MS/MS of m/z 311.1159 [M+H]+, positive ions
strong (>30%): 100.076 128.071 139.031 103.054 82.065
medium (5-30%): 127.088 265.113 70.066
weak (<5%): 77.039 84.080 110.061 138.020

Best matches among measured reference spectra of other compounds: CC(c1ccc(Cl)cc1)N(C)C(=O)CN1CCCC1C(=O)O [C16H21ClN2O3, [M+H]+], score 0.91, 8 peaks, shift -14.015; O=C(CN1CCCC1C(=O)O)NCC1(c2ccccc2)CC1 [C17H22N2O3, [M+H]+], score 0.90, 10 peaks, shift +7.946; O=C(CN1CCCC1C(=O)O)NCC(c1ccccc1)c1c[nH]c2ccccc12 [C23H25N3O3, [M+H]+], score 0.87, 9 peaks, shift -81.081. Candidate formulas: C15H19ClN2O3 (+0.7 ppm), C11H17F3N4OS (+3.6 ppm), C11H12F2N8O (-5.1 ppm), C9H19F4N2O3P (+5.4 ppm), C10H19FN4O4S (-8.0 ppm); 44 CHNOPSFCl formulas within 10 ppm. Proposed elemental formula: C15H19ClN2O3. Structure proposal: CC(NC(=O)CN1CCCC1C(=O)O)c1ccccc1Cl. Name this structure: 1-({[1-(2-chlorophenyl)ethyl]carbamoyl}methyl)pyrrolidine-2-carboxylic acid. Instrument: Bruker timsTOF Pro 2. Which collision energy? 40 eV. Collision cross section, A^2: 173.4.
